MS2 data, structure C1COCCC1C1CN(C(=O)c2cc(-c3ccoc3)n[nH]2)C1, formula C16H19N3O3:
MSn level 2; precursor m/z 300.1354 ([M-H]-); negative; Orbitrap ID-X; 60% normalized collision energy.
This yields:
dominant (above 30% of base peak): m/z 41.9981 [CNO-]	133.0401 [C7H5N2O-]	188.0458 [C9H6N3O2-]
intermediate (5-30%): m/z 92.0136	105.0453 [C6H5N2-]	160.0510 [C8H6N3O-]	161.0350 [C8H5N2O2-]
minor (below 5%): m/z 40.0189 [C2H2N-]	64.0187 [C4H2N-]	65.0140 [C3HN2-]	158.0354 [C8H4N3O-]	272.1401 [C15H18N3O2-]	300.1357 [C16H18N3O3-]
